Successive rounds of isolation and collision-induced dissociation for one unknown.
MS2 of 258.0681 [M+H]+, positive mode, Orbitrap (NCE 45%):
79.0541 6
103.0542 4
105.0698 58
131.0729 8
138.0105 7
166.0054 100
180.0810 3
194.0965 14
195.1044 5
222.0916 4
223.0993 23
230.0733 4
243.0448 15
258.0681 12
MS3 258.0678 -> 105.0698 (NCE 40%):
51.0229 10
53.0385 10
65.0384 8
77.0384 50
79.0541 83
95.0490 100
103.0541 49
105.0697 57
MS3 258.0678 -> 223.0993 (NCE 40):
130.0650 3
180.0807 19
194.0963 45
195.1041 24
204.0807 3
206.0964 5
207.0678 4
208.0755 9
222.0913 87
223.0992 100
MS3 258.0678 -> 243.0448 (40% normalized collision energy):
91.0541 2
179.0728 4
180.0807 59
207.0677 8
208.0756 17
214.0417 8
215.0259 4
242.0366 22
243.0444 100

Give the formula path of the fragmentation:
C15H13ClNO+ -(Cl)-> C15H13NO+
C15H13ClNO+ -(CH3)-> C14H10ClNO+
{"formula": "C15H12ClNO", "smiles": "Cc1ccc(C2=Nc3ccc(Cl)cc3OC2)cc1"}
